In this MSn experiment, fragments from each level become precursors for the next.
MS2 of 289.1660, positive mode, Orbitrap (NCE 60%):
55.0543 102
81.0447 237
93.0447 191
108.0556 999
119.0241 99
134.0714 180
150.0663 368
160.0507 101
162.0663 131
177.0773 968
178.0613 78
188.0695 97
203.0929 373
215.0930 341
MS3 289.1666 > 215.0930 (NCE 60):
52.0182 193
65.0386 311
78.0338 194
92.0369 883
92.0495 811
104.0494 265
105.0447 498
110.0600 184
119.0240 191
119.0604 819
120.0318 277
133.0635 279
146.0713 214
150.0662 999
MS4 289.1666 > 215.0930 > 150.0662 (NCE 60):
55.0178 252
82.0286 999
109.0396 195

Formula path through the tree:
C15H21N4O2+ -(C4H10O)-> C11H11N4O+
Precursor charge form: [M+H]+. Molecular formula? C15H20N4O2. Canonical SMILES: C1(NC(=O)c2ccc3nnc(C)n3c2)CCOC(C)(C)C1.
